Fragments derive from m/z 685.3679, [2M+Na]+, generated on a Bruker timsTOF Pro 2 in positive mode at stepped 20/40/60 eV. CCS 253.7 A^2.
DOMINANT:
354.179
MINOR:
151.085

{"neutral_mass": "331.1896", "formula": "C18H25N3O3", "precursor_ion": "C36H50N6NaO6+", "fragments": "354.179 C18H25N3NaO3+", "smiles": "COc1ccc(C(NC(=O)N2CCC(C(N)=O)CC2)C2CC2)cc1"}
